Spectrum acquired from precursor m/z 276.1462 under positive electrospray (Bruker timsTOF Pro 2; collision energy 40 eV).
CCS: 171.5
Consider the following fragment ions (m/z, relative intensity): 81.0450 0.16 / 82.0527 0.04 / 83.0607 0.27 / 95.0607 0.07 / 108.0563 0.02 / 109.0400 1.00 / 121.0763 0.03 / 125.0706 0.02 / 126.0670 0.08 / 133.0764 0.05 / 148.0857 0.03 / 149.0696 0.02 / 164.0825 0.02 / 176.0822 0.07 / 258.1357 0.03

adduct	[M+H]+
neutral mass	275.1382
precursor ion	C13H18N5O2+
fragments	176.0822 C9H10N3O+, 133.0764 C8H9N2+, 126.0670 C5H8N3O+, 109.0400 C5H5N2O+, 95.0607 C5H7N2+, 83.0607 C4H7N2+, 82.0527 C4H6N2+, 81.0450 C4H5N2+
formula	C13H17N5O2
rdbe	8
groups	amide, imidazole, pyrazole
smiles	Cn1cc(C2OCCC2NC(=O)c2cncn2C)cn1
